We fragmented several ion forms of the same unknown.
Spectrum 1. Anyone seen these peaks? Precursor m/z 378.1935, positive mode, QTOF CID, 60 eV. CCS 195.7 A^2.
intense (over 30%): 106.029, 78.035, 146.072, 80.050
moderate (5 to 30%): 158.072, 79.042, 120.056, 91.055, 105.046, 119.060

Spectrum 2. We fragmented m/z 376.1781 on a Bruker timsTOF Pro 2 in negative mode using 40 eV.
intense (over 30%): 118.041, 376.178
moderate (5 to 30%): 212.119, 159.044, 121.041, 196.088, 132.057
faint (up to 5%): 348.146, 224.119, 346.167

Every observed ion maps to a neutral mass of 377.1862 from 378.1935 as [M+H]+; 377.1854 from 376.1781 as [M-H]-.
{"formula": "C21H23N5O2", "fragments": "from the [M-H]- precursor, 212.119 C13H14N3-, 196.088 C12H10N3-, 132.057 C7H6N3-, 121.041 C6H5N2O-, 118.041 C6H4N3-", "smiles": "c1cc(C(=O)N2CCC(C3OCCC3Nc3ncccc3C#N)CC2)ccn1", "name": "rac-2-{[(2R,3S)-2-[1-(pyridine-4-carbonyl)piperidin-4-yl]oxolan-3-yl]amino}pyridine-3-carbonitrile"}
